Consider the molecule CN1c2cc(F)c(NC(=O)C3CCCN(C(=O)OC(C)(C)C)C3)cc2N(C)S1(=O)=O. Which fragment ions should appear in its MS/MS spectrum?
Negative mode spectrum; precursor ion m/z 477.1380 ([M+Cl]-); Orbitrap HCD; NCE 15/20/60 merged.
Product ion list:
255.125 <66>
257.139 <23>
277.145 <26>
377.198 <100>
441.161 <79>
